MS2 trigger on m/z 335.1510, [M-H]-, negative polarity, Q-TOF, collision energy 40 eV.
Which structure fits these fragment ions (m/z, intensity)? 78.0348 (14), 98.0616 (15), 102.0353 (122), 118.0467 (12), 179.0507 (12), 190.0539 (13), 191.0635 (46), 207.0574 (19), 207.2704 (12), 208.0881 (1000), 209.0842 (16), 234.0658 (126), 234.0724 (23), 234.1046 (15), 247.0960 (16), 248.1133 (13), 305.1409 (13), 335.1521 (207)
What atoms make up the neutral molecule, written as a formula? C19H20N4O2
Structure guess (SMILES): CN1CCOC(C(=O)Nc2ccc(-n3ncc4ccccc43)cc2)C1
